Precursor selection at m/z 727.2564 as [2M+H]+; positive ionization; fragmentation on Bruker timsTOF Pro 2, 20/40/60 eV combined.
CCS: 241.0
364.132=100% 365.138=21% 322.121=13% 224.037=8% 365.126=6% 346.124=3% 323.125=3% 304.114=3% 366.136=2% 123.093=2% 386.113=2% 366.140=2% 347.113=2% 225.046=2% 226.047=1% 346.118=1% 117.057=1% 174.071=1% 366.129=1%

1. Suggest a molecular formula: C17H21N3O4S
2. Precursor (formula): C34H43N6O8S2+
3. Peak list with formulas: 224.037 C10H10NO3S+
4. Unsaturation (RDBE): 9
5. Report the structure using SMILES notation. O=C1CC2CCC(CN1)N2C(=O)c1cccc(N2CCCS2(=O)=O)c1
